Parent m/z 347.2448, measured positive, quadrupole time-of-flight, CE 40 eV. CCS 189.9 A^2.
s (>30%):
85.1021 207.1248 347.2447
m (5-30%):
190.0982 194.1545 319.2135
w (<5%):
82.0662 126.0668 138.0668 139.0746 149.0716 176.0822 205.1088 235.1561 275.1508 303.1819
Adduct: [M+H]+
Formula: C19H30N4O2
Smiles: CCOc1cc(N2CC3CC2CN3C(=O)C(C)(CC)CC)nc(C)n1
